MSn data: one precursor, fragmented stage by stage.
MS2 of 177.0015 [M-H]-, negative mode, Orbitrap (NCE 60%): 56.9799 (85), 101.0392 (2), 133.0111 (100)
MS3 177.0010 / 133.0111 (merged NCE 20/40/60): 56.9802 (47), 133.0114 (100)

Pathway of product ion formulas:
C9H5O2S-, minus CO2 gives C8H5S-
1. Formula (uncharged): C9H6O2S
2. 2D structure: O=C(O)c1cc2ccccc2s1
